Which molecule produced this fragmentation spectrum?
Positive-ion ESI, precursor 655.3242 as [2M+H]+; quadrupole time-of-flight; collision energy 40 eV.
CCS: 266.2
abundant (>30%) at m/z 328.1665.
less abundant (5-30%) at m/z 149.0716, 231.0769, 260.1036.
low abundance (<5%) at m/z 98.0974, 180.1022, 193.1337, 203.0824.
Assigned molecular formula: C18H21N3O3
Functional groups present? amide; lactam; benzene ring
Structure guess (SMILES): CN(C(=O)C1CC(=O)N(C2CCCC2)C1)c1nc2ccccc2o1
Name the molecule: N-(1,3-benzoxazol-2-yl)-1-cyclopentyl-N-methyl-5-oxopyrrolidine-3-carboxamide
